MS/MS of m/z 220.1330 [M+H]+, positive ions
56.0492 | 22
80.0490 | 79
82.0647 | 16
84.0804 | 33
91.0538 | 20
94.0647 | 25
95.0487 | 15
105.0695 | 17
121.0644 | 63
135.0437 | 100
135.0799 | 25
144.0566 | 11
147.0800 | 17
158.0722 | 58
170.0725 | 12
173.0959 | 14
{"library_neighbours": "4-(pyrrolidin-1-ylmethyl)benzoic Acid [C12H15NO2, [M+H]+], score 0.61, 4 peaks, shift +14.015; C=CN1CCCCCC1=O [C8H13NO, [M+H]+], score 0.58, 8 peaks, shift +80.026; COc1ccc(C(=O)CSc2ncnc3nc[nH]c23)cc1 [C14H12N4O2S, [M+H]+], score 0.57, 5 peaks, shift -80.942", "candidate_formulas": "C13H17NO2 (-0.9 ppm), C8H18ClN5 (+3.0 ppm), C6H17N7S (-4.1 ppm)", "formula": "C13H17NO2", "fragments": "135.0437 C8H7O2+, 121.0644 C8H9O+, 80.0490 C5H6N+", "smiles": "COc1ccc(C(=O)C2CCNCC2)cc1", "instrument": "Orbitrap ID-X", "collision_energy": "60% (normalized)"}
